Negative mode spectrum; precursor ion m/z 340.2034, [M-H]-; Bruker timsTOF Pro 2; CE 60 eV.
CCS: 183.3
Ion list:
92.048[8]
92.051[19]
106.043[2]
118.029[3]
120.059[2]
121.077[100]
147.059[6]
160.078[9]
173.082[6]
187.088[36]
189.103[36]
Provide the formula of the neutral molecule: C20H27N3O2. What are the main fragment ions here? 189.103 C11H13N2O-, 187.088 C11H11N2O-, 160.078 C10H10NO-, 121.077 C7H9N2-, 118.029 C7H4NO-, 92.051 C6H6N-. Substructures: amide; urea; benzene ring. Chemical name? N-{3-[({[2-(cyclohex-1-en-1-yl)ethyl]carbamoyl}amino)methyl]phenyl}cyclopropanecarboxamide. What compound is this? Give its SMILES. O=C(NCCC1=CCCCC1)NCc1cccc(NC(=O)C2CC2)c1.
